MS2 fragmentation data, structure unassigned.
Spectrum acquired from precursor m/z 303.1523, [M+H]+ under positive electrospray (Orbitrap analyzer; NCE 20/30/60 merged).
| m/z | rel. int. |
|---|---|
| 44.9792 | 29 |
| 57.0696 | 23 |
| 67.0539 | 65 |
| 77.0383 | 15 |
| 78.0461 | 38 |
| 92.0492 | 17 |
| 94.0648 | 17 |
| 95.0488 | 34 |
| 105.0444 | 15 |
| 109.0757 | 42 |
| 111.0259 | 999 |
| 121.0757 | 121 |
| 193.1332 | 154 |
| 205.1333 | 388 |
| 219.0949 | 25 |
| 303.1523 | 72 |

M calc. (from [M+H]+): 303.1523 - 1.0073 = 302.1450 Da
Candidates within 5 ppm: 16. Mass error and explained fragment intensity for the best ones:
C17H22N2OS -0.9 ppm, 100%
C10H19FN8S +4.2 ppm, 71%
C14H23FN2O2S -4.6 ppm, 99%
Parsimony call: C17H22N2OS (-0.9 ppm, RDBE 8) beats C14H23FN2O2S, which covers the fragments equally but needs more heteroatom kinds.
Annotated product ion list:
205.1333 C12H17N2O+, loss of C5H6S
193.1332 C11H17N2O+, loss of C6H6S
121.0757 C7H9N2+, loss of C10H14OS
111.0259 C6H7S+, loss of C11H16N2O
109.0757 C6H9N2+, loss of C11H14OS
78.0461 C6H6+, loss of C11H17N2OS
67.0539 C5H7+, loss of C12H16N2OS
Class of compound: Benzenoids > Benzene and substituted derivatives
Hence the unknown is CCCCC(=O)Nc1ccc(NCc2ccc(C)s2)cc1, corresponding to C17H22N2OS.
